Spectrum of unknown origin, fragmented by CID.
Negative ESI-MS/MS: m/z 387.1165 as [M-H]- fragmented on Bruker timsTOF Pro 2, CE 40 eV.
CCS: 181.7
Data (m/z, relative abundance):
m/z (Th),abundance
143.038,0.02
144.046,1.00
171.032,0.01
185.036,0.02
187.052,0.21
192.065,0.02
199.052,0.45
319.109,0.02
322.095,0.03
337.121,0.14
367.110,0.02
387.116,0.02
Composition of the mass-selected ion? C20H17F2N2O4-. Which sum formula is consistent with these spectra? C20H18F2N2O4. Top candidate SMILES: COc1ccc(CCNC(=O)c2c[nH]c(=O)c3ccccc23)cc1OC(F)F.
